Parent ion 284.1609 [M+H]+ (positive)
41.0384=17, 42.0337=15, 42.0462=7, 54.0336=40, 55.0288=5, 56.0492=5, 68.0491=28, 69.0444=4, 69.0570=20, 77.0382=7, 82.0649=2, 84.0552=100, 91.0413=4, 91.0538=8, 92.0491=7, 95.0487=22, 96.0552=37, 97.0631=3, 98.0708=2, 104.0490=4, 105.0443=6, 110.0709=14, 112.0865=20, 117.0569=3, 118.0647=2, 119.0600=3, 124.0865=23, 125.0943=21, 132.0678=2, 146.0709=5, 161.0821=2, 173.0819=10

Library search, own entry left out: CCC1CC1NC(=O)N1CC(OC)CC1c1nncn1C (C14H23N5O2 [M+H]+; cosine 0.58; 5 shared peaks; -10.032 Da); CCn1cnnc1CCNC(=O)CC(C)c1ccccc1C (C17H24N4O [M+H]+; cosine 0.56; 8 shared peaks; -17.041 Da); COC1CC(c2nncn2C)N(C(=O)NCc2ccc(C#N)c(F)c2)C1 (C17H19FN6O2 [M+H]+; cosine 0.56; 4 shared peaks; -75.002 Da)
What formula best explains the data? C14H17N7
Structural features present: benzene ring
Write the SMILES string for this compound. CCn1nnc(C)c1CNc1cnn(-c2ccccc2)n1
Which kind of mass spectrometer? Orbitrap ID-X
Which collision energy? NCE 60
